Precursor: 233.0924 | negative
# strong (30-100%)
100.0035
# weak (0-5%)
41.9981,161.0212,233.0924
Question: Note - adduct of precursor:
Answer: [M-H]-
Question: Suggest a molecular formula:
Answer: C12H14N2O3
Question: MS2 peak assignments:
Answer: 100.0035 C3H2NO3-; 41.9981 CNO-
Question: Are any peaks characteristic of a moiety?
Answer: 41.9981 = cyanate
Question: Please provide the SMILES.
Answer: O=C(O)CNC(=O)N1CCc2ccccc2C1
Question: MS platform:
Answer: Orbitrap ID-X
Question: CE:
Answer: NCE 20%
